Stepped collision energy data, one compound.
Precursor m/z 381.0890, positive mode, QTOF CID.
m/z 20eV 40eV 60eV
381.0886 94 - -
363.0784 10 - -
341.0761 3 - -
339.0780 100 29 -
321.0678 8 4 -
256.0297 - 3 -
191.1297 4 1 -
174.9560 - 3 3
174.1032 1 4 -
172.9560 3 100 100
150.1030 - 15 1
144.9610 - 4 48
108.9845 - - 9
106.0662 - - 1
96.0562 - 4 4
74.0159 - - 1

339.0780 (C15H17Cl2N4O+) is most intense at low collision energy but is overtaken by 172.9560 (C7H3Cl2O+) at high collision energy.
ADDUCT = [M+H]+
FRAGMENTS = 339.0780 C15H17Cl2N4O+; 172.9560 C7H3Cl2O+; 150.1030 C8H12N3+; 144.9610 C6H3Cl2+
FORMULA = C17H18Cl2N4O2
SMILES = CC(=O)Nc1c[nH]nc1C1CCCN(C(=O)c2cc(Cl)ccc2Cl)C1
NAME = N-{3-[1-(2,5-dichlorobenzoyl)piperidin-3-yl]-1H-pyrazol-4-yl}acetamide
